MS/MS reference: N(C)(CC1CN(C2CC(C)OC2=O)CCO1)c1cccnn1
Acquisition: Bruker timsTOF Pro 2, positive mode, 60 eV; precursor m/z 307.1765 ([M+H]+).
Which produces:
80.0497	22	C5H6N+
81.0450	17	C4H5N2+
94.0652	15	C6H8N+
95.0605	17
100.0399	19	C4H6NO2+
107.0607	28	C6H7N2+
122.0715	76	C6H8N3+
133.0635	16
134.0716	31	C7H8N3+
148.0872	100	C8H10N3+
164.0825	21	C8H10N3O+
166.0977	28	C8H12N3O+
CCS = 166.3
